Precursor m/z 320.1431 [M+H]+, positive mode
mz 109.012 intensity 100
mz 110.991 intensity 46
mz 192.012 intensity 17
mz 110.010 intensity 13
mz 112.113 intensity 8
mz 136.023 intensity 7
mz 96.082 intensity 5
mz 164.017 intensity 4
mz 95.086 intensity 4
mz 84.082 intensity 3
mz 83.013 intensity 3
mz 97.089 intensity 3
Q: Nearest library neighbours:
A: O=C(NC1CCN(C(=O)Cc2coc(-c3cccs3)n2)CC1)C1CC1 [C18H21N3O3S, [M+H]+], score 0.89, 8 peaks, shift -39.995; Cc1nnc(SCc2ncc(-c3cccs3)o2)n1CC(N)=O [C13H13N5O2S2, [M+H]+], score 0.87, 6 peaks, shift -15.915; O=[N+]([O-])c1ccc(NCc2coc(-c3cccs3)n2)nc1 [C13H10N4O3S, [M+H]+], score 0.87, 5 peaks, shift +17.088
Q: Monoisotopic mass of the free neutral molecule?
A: 319.1354
Q: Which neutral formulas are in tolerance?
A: C24H17N (-0.9 ppm), C16H21N3O2S (+1.2 ppm), C8H20ClF2N7O2 (+7.3 ppm), C13H23Cl2N5 (+8.7 ppm); 40 CHNOPSFCl formulas within 10 ppm
Q: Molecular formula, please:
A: C16H21N3O2S
Q: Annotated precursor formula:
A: C16H22N3O2S+
Q: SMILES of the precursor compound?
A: CC1CCCN(C(=O)Cc2coc(-c3cccs3)n2)C1CN
Q: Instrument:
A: Bruker timsTOF Pro 2
Q: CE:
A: 60 eV
Q: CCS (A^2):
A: 175.2
